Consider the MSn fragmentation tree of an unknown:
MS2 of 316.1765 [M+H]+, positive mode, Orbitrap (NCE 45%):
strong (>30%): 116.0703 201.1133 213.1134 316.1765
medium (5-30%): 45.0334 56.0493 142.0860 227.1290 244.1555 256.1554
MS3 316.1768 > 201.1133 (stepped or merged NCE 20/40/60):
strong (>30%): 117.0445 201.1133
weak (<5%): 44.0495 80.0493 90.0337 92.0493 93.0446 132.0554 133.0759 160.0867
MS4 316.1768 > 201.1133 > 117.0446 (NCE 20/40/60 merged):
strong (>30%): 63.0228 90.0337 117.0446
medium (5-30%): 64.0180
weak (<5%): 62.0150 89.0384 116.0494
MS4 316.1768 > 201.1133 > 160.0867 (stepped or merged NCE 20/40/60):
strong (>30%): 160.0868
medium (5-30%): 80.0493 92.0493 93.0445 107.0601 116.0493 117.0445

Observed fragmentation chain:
C16H22N5O2+ -(C5H9NO2)-> C11H13N4+ -(C4H8N2)-> C7H5N2+
C16H22N5O2+ -(C5H9NO2)-> C11H13N4+ -(C2H3N)-> C9H10N3+
FORMULA	C16H21N5O2
SMILES	COCC(=O)N1CCN(c2cc(-n3cccc3)nc(C)n2)CC1
